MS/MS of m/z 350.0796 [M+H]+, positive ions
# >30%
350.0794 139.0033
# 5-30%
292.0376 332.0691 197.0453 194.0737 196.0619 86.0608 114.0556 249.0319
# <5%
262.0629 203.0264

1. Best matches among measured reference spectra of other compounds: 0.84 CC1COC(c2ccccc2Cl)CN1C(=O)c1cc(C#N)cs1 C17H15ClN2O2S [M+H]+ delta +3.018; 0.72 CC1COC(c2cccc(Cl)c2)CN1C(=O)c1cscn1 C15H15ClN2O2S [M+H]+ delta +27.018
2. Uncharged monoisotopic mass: 349.0717
3. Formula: C17H16ClNO5
4. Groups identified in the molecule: carboxylic acid; amide; benzene ring; morpholine; furan; aryl chloride
5. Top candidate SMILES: C1OC(c2cccc(Cl)c2)CN(C(=O)c2cc(C(=O)O)co2)C1C
6. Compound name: 5-[2-(3-chlorophenyl)-5-methylmorpholine-4-carbonyl]furan-3-carboxylic acid
7. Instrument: Bruker timsTOF Pro 2
8. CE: 20 eV
9. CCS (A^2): 172.3
